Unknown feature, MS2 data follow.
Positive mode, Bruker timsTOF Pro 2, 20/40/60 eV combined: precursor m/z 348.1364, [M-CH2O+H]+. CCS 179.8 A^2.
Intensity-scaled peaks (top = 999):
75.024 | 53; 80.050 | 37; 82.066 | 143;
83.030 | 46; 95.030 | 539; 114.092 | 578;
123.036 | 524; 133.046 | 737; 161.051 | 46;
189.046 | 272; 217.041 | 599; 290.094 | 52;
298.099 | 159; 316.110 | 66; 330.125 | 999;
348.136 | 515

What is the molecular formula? C18H23N3O4S
Contained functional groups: carboxylic acid, amide, thiazole
Which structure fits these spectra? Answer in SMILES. Cc1cc(C(=O)N(CCC(=O)O)C2CCOCC2)c(C)n1-c1nccs1
